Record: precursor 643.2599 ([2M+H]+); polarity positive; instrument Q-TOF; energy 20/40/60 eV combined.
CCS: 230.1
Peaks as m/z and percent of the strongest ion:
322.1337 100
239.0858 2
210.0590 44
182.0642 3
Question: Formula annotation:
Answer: C14H19N5O2S
Question: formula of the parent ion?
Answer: C28H39N10O4S2+
Question: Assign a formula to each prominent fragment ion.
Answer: 182.0642 C9H12NOS+
Question: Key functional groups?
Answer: amide; thiazole
Question: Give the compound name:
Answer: 4-methyl-N-[(4-methyl-4H-1,2,4-triazol-3-yl)methyl]-2-(oxan-3-yl)-1,3-thiazole-5-carboxamide
Question: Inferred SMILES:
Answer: Cc1nc(C2CCCOC2)sc1C(=O)NCc1nncn1C
